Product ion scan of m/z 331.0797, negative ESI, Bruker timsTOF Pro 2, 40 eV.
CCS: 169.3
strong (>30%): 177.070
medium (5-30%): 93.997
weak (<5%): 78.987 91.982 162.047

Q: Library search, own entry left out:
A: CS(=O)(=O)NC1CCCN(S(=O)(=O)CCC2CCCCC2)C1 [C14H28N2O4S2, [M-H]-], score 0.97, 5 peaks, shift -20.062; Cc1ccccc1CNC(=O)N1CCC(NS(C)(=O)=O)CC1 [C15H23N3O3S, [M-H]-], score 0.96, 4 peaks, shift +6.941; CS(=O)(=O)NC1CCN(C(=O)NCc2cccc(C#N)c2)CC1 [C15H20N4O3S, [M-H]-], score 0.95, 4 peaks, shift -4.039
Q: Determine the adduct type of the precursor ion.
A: [M-H]-
Q: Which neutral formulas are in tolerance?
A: C13H17F5O2S (+0.1 ppm), C13H20N2O4S2 (+1.6 ppm), C24H12O2 (+9.8 ppm); 87 CHNOPSFCl formulas within 10 ppm
Q: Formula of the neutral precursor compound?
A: C13H20N2O4S2
Q: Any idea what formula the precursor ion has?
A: C13H19N2O4S2-
Q: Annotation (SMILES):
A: CS(=O)(=O)NC1CCCN(S(=O)(=O)Cc2ccccc2)C1
